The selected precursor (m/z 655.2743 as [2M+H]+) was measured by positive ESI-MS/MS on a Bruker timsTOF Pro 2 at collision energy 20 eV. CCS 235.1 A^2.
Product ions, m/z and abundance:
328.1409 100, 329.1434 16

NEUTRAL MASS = 327.1331
FORMULA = C16H17N5O3
PRECURSOR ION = C32H35N10O6+
FRAGMENTS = 328.1409 C16H18N5O3+
